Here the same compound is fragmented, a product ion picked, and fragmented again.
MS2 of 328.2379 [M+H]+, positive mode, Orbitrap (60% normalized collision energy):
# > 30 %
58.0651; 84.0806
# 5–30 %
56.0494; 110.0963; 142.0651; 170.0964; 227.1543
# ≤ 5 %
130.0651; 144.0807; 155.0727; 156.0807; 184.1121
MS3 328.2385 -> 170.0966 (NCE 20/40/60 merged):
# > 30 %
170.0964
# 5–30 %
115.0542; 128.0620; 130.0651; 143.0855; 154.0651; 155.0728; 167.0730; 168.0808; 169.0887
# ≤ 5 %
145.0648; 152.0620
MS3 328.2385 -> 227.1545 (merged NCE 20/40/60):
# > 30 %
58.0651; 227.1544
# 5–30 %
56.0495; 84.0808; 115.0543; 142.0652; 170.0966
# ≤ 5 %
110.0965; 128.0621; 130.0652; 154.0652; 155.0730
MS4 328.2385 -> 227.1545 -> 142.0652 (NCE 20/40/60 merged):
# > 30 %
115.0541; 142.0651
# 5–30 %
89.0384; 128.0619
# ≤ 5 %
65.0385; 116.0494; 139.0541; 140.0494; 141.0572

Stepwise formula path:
C20H30N3O+ -(C8H18N2O)-> C12H12N+
C20H30N3O+ -(C5H11NO)-> C15H19N2+ -(C5H11N)-> C10H8N+
formula: C20H29N3O
smiles: CCC(C)NC(=O)C(C)N1CCC(c2c[nH]c3ccccc23)CC1
